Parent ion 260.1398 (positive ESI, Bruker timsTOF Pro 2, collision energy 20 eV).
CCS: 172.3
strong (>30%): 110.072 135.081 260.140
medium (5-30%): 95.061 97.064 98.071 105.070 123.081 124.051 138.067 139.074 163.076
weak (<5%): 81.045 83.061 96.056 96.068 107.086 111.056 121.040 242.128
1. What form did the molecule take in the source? [M+H]+
2. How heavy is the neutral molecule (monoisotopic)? 259.1321
3. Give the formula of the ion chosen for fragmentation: C14H18N3O2+
4. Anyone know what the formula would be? C14H17N3O2
5. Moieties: amide; benzene ring; pyrazole
6. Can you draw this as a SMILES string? n1[nH]cc(NC(=O)COc2cc(C)cc(C)c2)c1C
